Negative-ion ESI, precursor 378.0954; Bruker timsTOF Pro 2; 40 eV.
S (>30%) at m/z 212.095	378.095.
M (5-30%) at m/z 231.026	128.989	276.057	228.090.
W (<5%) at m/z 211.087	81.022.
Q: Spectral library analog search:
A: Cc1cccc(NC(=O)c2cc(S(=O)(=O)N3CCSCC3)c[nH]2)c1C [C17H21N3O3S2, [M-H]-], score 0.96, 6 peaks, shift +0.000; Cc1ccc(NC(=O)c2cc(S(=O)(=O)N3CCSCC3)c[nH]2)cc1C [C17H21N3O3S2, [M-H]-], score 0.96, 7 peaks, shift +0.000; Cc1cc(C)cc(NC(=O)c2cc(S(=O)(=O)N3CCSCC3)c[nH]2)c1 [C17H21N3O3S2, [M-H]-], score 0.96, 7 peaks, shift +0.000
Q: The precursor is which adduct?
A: [M-H]-
Q: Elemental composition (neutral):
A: C17H21N3O3S2
Q: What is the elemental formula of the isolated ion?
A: C17H20N3O3S2-
Q: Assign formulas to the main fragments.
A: 231.026 C8H11N2O2S2-; 212.095 C13H12N2O-; 128.989 C4H3NO2S-
Q: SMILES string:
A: Cc1ccc(C)c(NC(=O)c2cc(S(=O)(=O)N3CCSCC3)c[nH]2)c1
